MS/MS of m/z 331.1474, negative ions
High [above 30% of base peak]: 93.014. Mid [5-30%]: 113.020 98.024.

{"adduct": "[M+HCOO]-", "formula": "C14H20F2N2O2", "precursor_ion": "C15H21F2N2O4-", "groups": "alcohol, urea, benzene ring, aryl fluoride", "name": "1-[1-(2,4-difluorophenyl)-2-methylpropyl]-3-[(2R)-2-hydroxypropyl]urea", "smiles": "CC(O)CNC(=O)NC(c1ccc(F)cc1F)C(C)C", "instrument": "Bruker timsTOF Pro 2", "collision_energy": "60 eV", "ccs": "185.3"}
